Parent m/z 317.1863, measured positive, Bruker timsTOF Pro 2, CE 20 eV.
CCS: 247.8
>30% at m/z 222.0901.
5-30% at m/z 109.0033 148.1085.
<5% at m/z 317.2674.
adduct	[M+NH4]+
candidate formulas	C18H21NO3 (+1.1 ppm), C11H26NO6P (+9.0 ppm), C16H20F3NO (+9.3 ppm); 25 CHNOPSFCl formulas within 10 ppm
formula	C18H21NO3
fragments	222.0901 C15H12NO+
smiles	CCOCc1cccc(NC(=O)C(OC)c2ccccc2)c1
name	N-[3-(ethoxymethyl)phenyl]-2-methoxy-2-phenylacetamide
